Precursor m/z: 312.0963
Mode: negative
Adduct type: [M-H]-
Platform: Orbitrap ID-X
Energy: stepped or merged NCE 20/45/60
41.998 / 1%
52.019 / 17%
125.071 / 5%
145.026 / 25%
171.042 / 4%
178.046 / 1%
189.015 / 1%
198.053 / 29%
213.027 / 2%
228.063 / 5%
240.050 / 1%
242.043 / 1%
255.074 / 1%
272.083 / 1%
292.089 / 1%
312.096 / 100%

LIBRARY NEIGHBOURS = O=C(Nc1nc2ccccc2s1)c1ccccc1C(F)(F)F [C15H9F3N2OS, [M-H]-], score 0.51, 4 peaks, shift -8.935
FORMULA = C14H14F3N3O2
RDBE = 8
SMILES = Cn1c(NCc2cccc(C(F)(F)F)c2)cc(=O)n(C)c1=O
